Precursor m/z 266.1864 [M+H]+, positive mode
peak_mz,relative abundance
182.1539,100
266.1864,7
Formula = C14H23N3O2
Fragments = 182.1539 C11H20NO+
Smiles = COC1CC(c2nnc(C)o2)N(CC2CCCC2)C1
Instrument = Orbitrap ID-X
Collision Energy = NCE 15%
